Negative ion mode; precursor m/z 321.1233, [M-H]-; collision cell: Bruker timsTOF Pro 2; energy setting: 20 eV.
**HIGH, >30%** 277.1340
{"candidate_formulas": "C14H19ClN6O (-1.0 ppm), C16H22ClF3O (-1.7 ppm), C19H18N2O3 (-3.6 ppm), C12H18N8OS (-5.7 ppm), C12H20F2N4O2S (+9.5 ppm); 46 CHNOPSFCl formulas within 10 ppm", "formula": "C19H18N2O3", "smiles": "CC(C)(C(=O)O)c1ccc(NC(=O)c2cccc3cc[nH]c23)cc1"}
